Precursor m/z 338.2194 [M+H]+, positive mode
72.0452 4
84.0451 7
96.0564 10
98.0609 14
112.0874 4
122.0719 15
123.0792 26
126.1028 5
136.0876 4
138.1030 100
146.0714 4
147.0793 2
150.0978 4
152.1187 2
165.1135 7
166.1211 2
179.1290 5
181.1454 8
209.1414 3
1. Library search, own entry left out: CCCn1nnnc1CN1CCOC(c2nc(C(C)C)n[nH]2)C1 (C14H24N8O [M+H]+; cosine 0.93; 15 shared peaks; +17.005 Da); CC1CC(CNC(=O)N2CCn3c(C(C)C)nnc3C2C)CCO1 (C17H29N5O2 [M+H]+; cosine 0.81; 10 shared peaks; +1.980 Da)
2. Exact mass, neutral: 337.2114
3. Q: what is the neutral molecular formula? C16H27N5O3
4. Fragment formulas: 138.1030 C7H12N3+, 122.0719 C6H8N3+, 98.0609 C5H8NO+
5. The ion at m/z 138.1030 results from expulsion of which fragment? C9H16N2O3
6. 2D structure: CC(C)c1n[nH]c(C2CN(CC(=O)NC3CCOCC3)CCO2)n1
7. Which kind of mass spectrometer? Bruker timsTOF Pro 2
8. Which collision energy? 60 eV
9. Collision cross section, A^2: 185.7
